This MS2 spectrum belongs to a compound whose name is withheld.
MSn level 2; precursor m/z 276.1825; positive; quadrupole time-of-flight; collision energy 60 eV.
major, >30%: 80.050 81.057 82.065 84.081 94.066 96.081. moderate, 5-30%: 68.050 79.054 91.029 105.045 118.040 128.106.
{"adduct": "[M+H]+", "precursor_ion": "C14H22N5O+", "formula": "C14H21N5O", "smiles": "COC1CC(CN(C)c2nc(C)cc(C#N)n2)N(C)C1"}
